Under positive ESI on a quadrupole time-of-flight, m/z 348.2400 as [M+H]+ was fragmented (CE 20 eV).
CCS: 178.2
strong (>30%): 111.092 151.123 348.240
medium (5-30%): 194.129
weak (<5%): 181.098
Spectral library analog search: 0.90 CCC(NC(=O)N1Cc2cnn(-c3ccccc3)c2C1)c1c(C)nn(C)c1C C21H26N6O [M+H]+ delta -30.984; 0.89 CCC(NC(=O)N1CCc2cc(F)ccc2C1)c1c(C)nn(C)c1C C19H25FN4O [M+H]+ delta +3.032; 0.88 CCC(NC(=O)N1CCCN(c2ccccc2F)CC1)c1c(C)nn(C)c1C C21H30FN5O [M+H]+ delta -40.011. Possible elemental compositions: C18H29N5O2 (+1.7 ppm), C18H37NOS2 (+3.1 ppm), C16H28F3N5 (+8.8 ppm); 14 CHNOPSFCl formulas within 10 ppm. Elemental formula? C18H29N5O2. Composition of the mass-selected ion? C18H30N5O2+. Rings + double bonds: 7. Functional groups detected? urea; pyrazole. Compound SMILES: CCc1noc(CC)c1CNC(=O)NC(CC)c1c(C)nn(C)c1C.
